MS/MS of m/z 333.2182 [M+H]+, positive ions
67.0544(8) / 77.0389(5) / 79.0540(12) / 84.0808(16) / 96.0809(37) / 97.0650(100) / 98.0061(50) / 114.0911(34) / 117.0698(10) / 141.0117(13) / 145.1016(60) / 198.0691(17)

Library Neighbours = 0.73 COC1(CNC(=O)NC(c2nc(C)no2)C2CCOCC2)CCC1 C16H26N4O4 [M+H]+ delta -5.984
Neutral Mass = 332.2100
Formula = C19H28N2O3
Smiles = COC1(CNC(=O)NCC2CCCc3ccccc32)CCOCC1
Instrument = Bruker timsTOF Pro 2
Collision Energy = 40 eV
Ccs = 175.9
